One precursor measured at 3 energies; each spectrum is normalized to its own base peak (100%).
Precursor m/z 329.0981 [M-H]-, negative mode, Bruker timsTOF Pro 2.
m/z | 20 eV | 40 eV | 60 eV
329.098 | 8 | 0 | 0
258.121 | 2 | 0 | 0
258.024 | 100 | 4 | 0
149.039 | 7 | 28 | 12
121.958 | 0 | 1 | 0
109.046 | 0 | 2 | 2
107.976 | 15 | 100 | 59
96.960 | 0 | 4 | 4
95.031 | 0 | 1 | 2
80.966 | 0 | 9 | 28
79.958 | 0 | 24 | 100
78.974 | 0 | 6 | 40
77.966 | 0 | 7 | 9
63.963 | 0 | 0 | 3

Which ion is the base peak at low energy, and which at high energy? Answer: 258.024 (C10H9FNO4S-) and 79.958 (O3S-), respectively.
Assigned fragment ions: 258.024 C10H9FNO4S-; 149.039 C4H9N2O2S-; 79.958 O3S-; 78.974 HNO2S-. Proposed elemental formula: C14H19FN2O4S. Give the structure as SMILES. O=C(O)C(CNS(=O)(=O)N1CCCC1)Cc1cccc(F)c1.
